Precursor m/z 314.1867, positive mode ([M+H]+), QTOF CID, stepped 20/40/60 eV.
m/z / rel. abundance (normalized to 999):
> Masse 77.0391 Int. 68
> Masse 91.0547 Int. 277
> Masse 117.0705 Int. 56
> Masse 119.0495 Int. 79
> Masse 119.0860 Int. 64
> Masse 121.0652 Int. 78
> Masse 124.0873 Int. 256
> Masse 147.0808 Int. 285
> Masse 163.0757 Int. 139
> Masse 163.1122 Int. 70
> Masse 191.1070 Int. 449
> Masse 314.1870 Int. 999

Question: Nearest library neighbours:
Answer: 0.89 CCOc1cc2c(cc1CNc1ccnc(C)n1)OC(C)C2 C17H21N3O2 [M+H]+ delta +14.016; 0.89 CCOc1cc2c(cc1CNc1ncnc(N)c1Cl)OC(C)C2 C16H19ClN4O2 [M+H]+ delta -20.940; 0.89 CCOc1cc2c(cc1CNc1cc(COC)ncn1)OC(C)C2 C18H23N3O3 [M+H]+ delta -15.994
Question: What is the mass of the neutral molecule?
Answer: 313.1790
Question: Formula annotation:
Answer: C18H23N3O2
Question: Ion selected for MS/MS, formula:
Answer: C18H24N3O2+
Question: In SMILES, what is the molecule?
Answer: CCOc1cc2c(cc1CNc1cc(C)nc(C)n1)OC(C)C2
